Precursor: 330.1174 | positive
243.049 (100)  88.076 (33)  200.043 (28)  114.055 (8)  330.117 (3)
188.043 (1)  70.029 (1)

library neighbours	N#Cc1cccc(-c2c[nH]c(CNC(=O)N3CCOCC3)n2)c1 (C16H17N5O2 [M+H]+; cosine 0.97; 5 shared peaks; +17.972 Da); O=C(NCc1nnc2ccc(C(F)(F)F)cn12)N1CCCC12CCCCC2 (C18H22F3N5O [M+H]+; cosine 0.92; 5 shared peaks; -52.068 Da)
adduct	[M+H]+
formula	C13H14F3N5O2
neutral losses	C4H9NO (morpholine) to 243.049
smiles	O=C(NCc1nnc2cc(C(F)(F)F)ccn12)N1CCOCC1
instrument	Orbitrap ID-X
collision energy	30% (normalized)
